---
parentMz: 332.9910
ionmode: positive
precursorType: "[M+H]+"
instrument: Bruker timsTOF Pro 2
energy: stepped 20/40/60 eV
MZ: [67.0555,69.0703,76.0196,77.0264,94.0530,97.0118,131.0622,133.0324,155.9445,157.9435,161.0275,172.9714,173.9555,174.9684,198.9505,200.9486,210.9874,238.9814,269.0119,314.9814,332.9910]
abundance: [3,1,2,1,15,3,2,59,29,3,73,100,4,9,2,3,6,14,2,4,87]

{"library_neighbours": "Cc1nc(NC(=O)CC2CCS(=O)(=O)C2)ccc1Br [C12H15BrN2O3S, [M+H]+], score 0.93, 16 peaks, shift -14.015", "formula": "C11H13BrN2O3S", "fragments": "172.9714 C5H6BrN2+, 161.0275 C6H9O3S+, 155.9445 C5H3BrN+, 133.0324 C5H9O2S+, 94.0530 C5H6N2+", "groups": "amide; sulfone; pyridine; aryl bromide", "name": "N-(5-bromopyridin-2-yl)-2-(1,1-dioxo-1lambda6-thiolan-3-yl)acetamide", "smiles": "O=C(CC1CCS(=O)(=O)C1)Nc1ccc(Br)cn1"}
